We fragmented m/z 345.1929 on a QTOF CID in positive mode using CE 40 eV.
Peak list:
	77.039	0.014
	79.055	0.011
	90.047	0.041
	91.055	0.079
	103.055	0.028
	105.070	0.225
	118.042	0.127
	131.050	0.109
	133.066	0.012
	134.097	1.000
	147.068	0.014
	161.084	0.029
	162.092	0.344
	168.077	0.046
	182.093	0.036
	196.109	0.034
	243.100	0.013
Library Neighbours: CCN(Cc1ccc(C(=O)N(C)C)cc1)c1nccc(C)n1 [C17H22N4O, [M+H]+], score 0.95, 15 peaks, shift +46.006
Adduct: [M+H]+
Candidate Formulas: C15H25FN4O4 (-1.0 ppm), C18H24N4O3 (+2.3 ppm), C15H25F5N2O (-9.0 ppm); 41 CHNOPSFCl formulas within 10 ppm
Formula: C18H24N4O3
Fragments: 162.092 C10H12NO+; 134.097 C9H12N+; 118.042 C6H4N3+
Diagnostic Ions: 91.055 = benzyl/tropylium
Smiles: CCN(Cc1ccc(C(=O)N(C)C)cc1)c1nc(OC)cc(OC)n1
